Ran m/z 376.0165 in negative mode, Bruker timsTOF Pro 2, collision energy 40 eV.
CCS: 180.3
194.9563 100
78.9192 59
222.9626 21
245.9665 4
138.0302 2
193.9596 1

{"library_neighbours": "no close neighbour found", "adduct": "[M-H]-", "formula": "C13H12BrN7O2", "fragments": "222.9626 C7H4BrN4-; 78.9192 Br-", "diagnostic_ions": "78.9192 = bromide", "smiles": "CNC(=O)Cc1noc(Cn2nnc(-c3ccc(Br)cc3)n2)n1"}
